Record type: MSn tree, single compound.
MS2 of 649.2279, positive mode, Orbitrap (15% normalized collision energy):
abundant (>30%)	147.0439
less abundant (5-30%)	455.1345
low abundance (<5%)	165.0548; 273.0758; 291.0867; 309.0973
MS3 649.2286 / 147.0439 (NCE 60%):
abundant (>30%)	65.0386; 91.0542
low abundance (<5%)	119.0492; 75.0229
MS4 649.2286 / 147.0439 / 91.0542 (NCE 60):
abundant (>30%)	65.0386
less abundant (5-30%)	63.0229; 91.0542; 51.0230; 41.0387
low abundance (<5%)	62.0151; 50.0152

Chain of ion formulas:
C35H37O12+, minus C26H30O10 gives C9H7O2+, minus C2O2 gives C7H7+
- Ion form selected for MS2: [M+H]+
- Molecular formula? C35H36O12
- Structure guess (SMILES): CC1CC(OC2OC(COC(=O)C=Cc3ccc(O)cc3)C(OC(=O)C=Cc3ccc(O)cc3)C(O)C2O)Cc2cc(O)cc(O)c21
- Molecule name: feroxin B
